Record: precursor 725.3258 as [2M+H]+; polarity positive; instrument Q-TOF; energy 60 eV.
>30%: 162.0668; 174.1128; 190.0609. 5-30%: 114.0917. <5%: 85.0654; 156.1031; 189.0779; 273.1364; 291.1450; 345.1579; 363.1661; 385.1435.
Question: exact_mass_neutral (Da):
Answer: 362.1590
Question: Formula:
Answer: C17H22N4O5
Question: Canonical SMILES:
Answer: Cc1[nH]c2ccnn2c(=O)c1CC(=O)N(CCC(=O)O)CC1CCCO1
